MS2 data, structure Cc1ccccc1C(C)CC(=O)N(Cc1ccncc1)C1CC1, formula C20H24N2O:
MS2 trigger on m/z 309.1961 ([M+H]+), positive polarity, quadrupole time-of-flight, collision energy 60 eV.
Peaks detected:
- abundant [>30%]: 91.054 [C7H7+] 93.057 [C6H7N+] 106.065 [C7H8N+] 119.086 [C9H11+]
- less abundant [5-30%]: 77.038 [C6H5+] 79.041 [C5H5N+] 80.049 [C5H6N+] 92.049 [C6H6N+] 103.054 [C8H7+] 104.062 [C8H8+] 105.070 [C8H9+] 117.070 [C9H9+] 119.061 [C7H7N2+] 133.077 [C8H9N2+]
- low abundance [<5%]: 120.045 [C7H6NO+]
